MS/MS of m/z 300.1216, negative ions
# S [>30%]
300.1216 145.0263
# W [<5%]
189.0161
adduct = [M-H]-
formula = C15H18F3NO2
name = N-[(4-methyloxan-4-yl)methyl]-3-(trifluoromethyl)benzamide
smiles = CC1(CNC(=O)c2cccc(C(F)(F)F)c2)CCOCC1
instrument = Orbitrap ID-X
collision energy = NCE 20/45/60 merged
